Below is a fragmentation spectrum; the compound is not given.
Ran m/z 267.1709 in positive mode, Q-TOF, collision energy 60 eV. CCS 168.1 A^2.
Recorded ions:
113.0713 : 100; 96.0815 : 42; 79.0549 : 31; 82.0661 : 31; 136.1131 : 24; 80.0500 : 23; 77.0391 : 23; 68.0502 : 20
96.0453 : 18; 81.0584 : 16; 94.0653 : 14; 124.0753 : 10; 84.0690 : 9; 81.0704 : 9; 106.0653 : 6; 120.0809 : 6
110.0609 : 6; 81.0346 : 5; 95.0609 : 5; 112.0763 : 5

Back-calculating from [M+H]+, 267.1709 - 1.0073 yields a neutral mass of 266.1636 Da.
12 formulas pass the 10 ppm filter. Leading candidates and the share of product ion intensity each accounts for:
C14H22N2O3 +2.2 ppm, 100%
C12H19FN6 -7.1 ppm, 92%
C7H19FN8O2 +8.0 ppm, 69%
Evidence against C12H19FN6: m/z 96.0453 is matched only by C5H6NO+ from C14H22N2O3.
Fragment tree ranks C14H22N2O3 first (+2.2 ppm, RDBE 5).
Explaining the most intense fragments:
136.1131 C9H14N+, loss of C5H9NO3
113.0713 C5H9N2O+, loss of C9H14O2
96.0815 C6H10N+, loss of C8H13NO3
82.0661 C5H8N+, loss of C9H15NO3
79.0549 C6H7+, loss of C8H16N2O3
Structure: CCOC1CC(C(=O)N2CCC3(CNC(=O)C3)C2)C1 (C14H22N2O3).
